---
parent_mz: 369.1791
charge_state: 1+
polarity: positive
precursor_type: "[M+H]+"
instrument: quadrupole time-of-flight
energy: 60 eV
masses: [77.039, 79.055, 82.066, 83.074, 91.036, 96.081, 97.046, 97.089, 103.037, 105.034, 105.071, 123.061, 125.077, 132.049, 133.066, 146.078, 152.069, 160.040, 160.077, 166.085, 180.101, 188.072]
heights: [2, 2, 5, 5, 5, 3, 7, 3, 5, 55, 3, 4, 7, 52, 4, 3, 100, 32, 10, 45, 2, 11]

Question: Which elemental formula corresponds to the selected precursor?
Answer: C19H24F3N2O2+
Question: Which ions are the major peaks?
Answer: 188.072 C11H10NO2+, 166.085 C7H11F3N+, 160.040 C9H6NO2+, 152.069 C6H9F3N+, 103.037 C5H5F2+, 91.036 C4H5F2+, 83.074 C5H9N+, 82.066 C5H8N+
Question: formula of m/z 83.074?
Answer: C5H9N+
Question: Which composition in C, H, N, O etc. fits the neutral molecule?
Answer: C19H23F3N2O2
Question: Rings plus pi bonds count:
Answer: 8
Question: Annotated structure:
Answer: CCOc1ccc2cc(C(=O)N3CCC(C(F)(F)F)C(C)(C)C3)[nH]c2c1
